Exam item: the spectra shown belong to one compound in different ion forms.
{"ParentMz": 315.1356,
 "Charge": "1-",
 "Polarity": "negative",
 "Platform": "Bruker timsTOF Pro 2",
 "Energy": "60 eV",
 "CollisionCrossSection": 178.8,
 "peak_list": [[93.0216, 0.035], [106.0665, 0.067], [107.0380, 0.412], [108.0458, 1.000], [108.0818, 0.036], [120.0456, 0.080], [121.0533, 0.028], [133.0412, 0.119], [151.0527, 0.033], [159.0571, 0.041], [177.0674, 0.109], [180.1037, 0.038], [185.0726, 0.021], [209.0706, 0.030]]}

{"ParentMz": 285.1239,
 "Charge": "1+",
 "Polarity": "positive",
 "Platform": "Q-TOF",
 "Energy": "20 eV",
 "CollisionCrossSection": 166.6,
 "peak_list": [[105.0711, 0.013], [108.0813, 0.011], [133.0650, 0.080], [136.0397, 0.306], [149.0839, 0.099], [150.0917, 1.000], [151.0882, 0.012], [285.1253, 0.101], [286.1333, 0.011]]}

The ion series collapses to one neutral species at 316.1429 from 315.1356 as [M-H]-, 316.1428 from 285.1239 as [M+H-CH3OH]+.
Deduce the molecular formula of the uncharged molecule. C17H20N2O4
Fragmentation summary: from the [M+H-CH3OH]+ precursor, 150.0917 C9H12NO+; 149.0839 C9H11NO+; 136.0397 C7H6NO2+; 133.0650 C9H9O+
Proposed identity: 5-{2-[5-(methoxymethyl)furan-2-yl]pyrrolidine-1-carbonyl}-2-methyl-1,4-dihydropyridin-4-one
Which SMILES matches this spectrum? COCc1ccc(C2CCCN2C(=O)c2c[nH]c(C)cc2=O)o1
